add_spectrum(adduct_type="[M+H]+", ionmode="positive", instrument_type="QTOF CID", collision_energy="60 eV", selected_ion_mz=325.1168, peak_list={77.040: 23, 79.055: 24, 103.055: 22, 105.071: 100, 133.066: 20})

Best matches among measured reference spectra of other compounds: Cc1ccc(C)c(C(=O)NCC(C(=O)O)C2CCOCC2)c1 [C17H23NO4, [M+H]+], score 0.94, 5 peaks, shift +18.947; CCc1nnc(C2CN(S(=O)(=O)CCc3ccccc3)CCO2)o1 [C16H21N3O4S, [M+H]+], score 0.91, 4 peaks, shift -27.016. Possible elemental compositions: C16H15F3N2O2 (+3.0 ppm), C9H20F4N4S2 (+9.2 ppm), C10H20ClF3N2O4 (+9.7 ppm); 62 CHNOPSFCl formulas within 10 ppm. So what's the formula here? C16H15F3N2O2. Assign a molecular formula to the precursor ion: C16H16F3N2O2+. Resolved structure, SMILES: Cc1cccc(C(=O)Nc2cccn(CC(F)(F)F)c2=O)c1C. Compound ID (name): 2,3-dimethyl-N-[2-oxo-1-(2,2,2-trifluoroethyl)-1,2-dihydropyridin-3-yl]benzamide.
